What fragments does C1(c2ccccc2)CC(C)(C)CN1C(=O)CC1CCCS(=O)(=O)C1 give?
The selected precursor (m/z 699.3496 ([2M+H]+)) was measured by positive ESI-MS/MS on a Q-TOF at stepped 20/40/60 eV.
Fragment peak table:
117.0716 85
175.0433 122 C7H11O3S+
176.1483 77
200.1099 66 C10H18NOS+
320.1798 68
348.1613 70 C19H26NO3S+
350.1795 999 C19H28NO3S+
CCS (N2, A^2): 246.2
